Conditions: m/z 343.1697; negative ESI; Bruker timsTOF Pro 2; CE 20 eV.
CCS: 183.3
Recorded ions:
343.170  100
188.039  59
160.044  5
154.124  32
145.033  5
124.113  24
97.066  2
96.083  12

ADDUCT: [M-H]-
FORMULA: C16H28N2O4S
SMILES: O=C(NCC1CCS(=O)(=O)CC1)N1CCOCC(C2CCC2)C1
NAME: 6-cyclobutyl-N-[(1,1-dioxo-1lambda6-thian-4-yl)methyl]-1,4-oxazepane-4-carboxamide
